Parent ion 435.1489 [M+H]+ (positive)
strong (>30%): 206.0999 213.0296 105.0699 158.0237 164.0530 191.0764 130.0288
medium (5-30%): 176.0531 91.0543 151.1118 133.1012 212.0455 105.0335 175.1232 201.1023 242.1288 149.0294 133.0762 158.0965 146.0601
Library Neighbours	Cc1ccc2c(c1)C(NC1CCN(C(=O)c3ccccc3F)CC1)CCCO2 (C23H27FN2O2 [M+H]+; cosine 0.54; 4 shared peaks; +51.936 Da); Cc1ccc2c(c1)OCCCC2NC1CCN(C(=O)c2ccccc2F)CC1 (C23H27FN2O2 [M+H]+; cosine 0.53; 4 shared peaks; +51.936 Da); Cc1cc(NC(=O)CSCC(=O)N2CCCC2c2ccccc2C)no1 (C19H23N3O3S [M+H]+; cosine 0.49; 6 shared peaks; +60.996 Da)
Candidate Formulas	C23H22N4O3S (+0.8 ppm), C18H25F3N4OS2 (-1.3 ppm), C26H18F4N2 (+2.3 ppm), C15H26N6O5S2 (+2.3 ppm); 116 CHNOPSFCl formulas within 5 ppm
Formula	C23H22N4O3S
Fragments	151.1118 C10H15O+, 133.1012 C10H13+, 105.0699 C8H9+, 105.0335 C7H5O+, 91.0543 C7H7+
Groups	thioether; benzene ring; pyrimidine
Smiles	CSc1nc(Oc2cc(C)cc(C(C)C)c2)cc(-n2[nH]c(=O)c3ccccc3c2=O)n1
Instrument	Orbitrap ID-X
Collision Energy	NCE 60
